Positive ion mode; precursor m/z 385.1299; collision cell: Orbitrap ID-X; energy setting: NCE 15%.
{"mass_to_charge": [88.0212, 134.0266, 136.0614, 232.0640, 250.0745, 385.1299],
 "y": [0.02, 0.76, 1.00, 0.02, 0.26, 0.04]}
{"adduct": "[M+H]+", "candidate_formulas": "C9H23F3N6O3S2 (+0.3 ppm), C15H22F2O9 (-1.5 ppm), C14H20N6O5S (+2.7 ppm), C17H16F4N4O2 (+4.4 ppm); 69 CHNOPSFCl formulas within 5 ppm", "formula": "C14H20N6O5S", "fragments": "250.0745 C9H16NO5S+, 136.0614 C5H6N5+, 134.0266 C4H8NO2S+", "diagnostic_ions": "136.0614 = protonated adenine", "class": "5-deoxyribonucleosides / 5-deoxy-5-thionucleosides", "groups": "carboxylic acid; alcohol; primary amine; thioether; imidazole; pyrimidine", "smiles": "Nc1ncnc2c1ncn2C1OC(CSCCC(N)C(=O)O)C(O)C1O", "name": "S-adenosylhomocysteine", "main_family": "Hominidae"}
